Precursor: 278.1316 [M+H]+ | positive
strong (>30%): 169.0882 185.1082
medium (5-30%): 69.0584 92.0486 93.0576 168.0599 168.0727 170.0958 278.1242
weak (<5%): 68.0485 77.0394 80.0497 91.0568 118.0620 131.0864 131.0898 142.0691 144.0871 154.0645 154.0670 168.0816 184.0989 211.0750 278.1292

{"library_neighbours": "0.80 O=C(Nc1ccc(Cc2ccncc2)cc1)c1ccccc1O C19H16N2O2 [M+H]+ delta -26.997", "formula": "C14H19N3OS", "smiles": "Cc1cc(-c2csc(N3CCOCC3)n2)c(C)n1C", "instrument": "Bruker timsTOF Pro 2", "collision_energy": "stepped 20/40/60 eV", "ccs": "178.1"}
